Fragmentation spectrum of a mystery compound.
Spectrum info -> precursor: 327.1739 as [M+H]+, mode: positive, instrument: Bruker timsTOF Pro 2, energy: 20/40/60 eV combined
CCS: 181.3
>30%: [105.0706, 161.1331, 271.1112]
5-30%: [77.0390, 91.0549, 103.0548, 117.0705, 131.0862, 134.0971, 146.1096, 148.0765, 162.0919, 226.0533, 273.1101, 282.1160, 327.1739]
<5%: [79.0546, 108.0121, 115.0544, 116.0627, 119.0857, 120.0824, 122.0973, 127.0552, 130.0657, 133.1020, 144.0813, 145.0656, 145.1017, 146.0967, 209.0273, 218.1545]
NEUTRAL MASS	326.1664
PRECURSOR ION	C16H27N2O3S+
FRAGMENTS	271.1112 C12H19N2O3S+, 161.1331 C12H17+, 105.0706 C8H9+
NEUTRAL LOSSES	C4H8 (butene) to 271.1112
DIAGNOSTIC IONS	91.0549 = benzyl/tropylium
FORMULA	C16H26N2O3S
RDBE	5
GROUPS	amide; sulfonamide; benzene ring
SMILES	CN(C)S(=O)(=O)CC(=O)NCCc1ccc(C(C)(C)C)cc1
